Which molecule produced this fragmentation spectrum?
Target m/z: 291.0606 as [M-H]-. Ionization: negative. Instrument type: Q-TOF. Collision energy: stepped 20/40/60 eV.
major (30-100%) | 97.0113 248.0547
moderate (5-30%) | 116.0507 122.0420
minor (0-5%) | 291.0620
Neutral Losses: CHNO (isocyanic acid) to 248.0547
Formula: C14H13FN2O2S
Rdbe: 9
Smiles: Cc1cscc1C(=O)NC(C(N)=O)c1ccc(F)cc1
